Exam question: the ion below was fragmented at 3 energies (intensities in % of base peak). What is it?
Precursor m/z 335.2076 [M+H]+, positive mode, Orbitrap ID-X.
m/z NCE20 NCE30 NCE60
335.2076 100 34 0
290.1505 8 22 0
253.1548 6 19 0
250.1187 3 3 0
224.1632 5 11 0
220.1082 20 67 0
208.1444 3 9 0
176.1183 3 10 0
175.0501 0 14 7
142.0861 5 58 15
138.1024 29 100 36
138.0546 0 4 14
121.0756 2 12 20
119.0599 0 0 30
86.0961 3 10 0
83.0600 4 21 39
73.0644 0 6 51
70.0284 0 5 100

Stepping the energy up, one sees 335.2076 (C17H27N4O3+) lose its lead to 70.0284 (C3H4NO+).
- what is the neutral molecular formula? C17H26N4O3
- 2D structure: C1(c2nccn2C)C(C(=O)N2CCOC(C)(C)C2)CC(=O)N1CC
